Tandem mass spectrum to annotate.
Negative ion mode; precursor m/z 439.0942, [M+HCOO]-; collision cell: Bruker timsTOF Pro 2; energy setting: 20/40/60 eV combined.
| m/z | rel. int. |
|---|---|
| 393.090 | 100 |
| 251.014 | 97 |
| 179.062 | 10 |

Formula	C18H20Cl2N4O2
Name	(2R)-2-{[1-(2,4-dichlorophenyl)-1H,4H,5H,6H-cyclopenta[c]pyrazol-3-yl]formamido}-3-methylbutanamide
Smiles	O=C(N)C(NC(=O)c1nn(-c2ccc(Cl)cc2Cl)c2c1CCC2)C(C)C
